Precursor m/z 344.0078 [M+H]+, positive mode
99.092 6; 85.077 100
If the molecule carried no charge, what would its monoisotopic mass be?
342.9990
Predicted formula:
C12H14BrN3O2S
Translate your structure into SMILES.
CC1CN(S(=O)(=O)c2cc(Br)cc(C#N)c2)CCN1
Instrument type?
Bruker timsTOF Pro 2
Energy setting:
40 eV
